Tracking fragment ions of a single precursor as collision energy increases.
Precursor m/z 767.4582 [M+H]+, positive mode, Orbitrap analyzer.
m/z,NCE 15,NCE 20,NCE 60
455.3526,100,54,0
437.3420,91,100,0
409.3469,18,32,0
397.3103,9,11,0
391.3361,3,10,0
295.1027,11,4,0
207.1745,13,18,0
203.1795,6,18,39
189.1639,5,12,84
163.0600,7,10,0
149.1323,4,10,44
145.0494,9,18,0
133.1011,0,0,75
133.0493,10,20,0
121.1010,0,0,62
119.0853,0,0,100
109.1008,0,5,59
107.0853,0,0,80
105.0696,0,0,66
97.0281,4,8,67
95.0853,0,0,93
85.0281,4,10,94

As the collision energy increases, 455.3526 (C30H47O3+) gives way to 119.0853 (C9H11+) as the dominant ion.
Assign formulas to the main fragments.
455.3526 C30H47O3+; 437.3420 C30H45O2+; 409.3469 C29H45O+; 397.3103 C27H41O2+; 391.3361 C29H43+; 295.1027 C11H19O9+; 207.1745 C14H23O+; 203.1795 C15H23+
Predicted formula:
C41H66O13
Identify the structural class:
Lipids and lipid-like molecules > Prenol lipids > Triterpenoids
Name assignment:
Cauloside C
Assigned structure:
CC1(C)CCC2(C(=O)O)CCC3(C)C(=CCC4C5(C)CCC(OC6OCC(O)C(O)C6OC6OC(CO)C(O)C(O)C6O)C(C)(CO)C5CCC43C)C2C1
Reported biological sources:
Hedera taurica, Caulophyllum thalictroides and 10 more
